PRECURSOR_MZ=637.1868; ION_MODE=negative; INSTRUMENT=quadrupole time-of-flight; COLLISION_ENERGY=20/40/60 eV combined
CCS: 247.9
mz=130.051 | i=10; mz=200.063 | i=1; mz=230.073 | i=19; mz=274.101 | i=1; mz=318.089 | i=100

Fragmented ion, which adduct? [2M-H]-. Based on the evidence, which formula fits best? C15H14FN3O4. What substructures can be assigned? carboxylic acid; amide; benzene ring; morpholine; pyrazole; aryl fluoride. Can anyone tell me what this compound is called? 4-[3-(4-fluorophenyl)-1H-pyrazole-4-carbonyl]morpholine-2-carboxylic acid. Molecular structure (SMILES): O=C(O)C1CN(C(=O)c2c[nH]nc2-c2ccc(F)cc2)CCO1.
